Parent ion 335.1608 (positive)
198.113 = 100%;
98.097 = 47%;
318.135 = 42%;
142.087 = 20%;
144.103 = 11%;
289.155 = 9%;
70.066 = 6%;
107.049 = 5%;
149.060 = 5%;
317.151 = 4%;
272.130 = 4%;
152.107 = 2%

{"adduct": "[M+H]+", "formula": "C17H22N2O5", "fragments": "318.135 C17H20NO5+; 289.155 C16H21N2O3+; 198.113 C10H16NO3+; 144.103 C7H14NO2+; 142.087 C7H12NO2+; 107.049 C7H7O+; 98.097 C6H12N+; 70.066 C4H8N+", "neutral_losses": "H3N (ammonia) to 318.135, CH2O2 (formic acid (or H2O + CO)) to 289.155", "rdbe": "8", "smiles": "CC1CCCN(C(=O)CCOc2ccc(C(N)=O)cc2)C1C(=O)O", "name": "1-[3-(4-carbamoylphenoxy)propanoyl]-3-methylpiperidine-2-carboxylic acid", "instrument": "Bruker timsTOF Pro 2", "collision_energy": "stepped 20/40/60 eV", "ccs": "168.7"}
